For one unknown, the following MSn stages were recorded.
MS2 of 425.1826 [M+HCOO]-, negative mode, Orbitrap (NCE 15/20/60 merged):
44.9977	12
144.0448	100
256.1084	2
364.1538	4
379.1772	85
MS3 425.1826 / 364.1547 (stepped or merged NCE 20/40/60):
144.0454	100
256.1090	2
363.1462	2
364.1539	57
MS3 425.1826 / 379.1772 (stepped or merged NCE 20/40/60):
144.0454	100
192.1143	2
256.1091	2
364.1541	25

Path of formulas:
C22H25N4O5-, minus CH2O2 gives C21H23N4O3-
1. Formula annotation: C21H24N4O3
2. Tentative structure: COc1ccc2[nH]cc(CC(=O)N3CCN(C(=O)c4cccn4C)CC3)c2c1
